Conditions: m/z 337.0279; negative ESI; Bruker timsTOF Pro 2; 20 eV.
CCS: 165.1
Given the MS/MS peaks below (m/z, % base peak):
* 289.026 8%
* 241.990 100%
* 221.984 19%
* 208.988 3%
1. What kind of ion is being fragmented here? [M-H]-
2. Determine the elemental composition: C12H10F4N2O3S
3. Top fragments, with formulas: 289.026 C11H8F3N2O2S-; 241.990 C7H4F4NO2S-; 221.984 C7H3F3NO2S-
4. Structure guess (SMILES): C(Cc1cnoc1)NS(=O)(=O)c1cc(C(F)(F)F)ccc1F
